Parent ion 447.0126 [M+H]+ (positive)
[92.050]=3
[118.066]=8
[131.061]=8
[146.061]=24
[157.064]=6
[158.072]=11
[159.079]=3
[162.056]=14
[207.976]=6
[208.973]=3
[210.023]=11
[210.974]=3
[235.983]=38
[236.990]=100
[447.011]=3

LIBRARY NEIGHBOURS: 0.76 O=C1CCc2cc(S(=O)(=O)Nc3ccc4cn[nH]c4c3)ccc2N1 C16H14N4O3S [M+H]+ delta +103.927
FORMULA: C18H15BrN4O3S
PRECURSOR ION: C18H16BrN4O3S+
FRAGMENTS: 235.983 C9H7BrN3+; 210.023 C9H8NO3S+; 158.072 C9H8N3+; 146.061 C9H8NO+; 118.066 C8H8N+
SMILES: O=C1CCc2cc(S(=O)(=O)Nc3c(Br)cnn3-c3ccccc3)ccc2N1
INSTRUMENT: Bruker timsTOF Pro 2
COLLISION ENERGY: 40 eV
CCS: 192.7
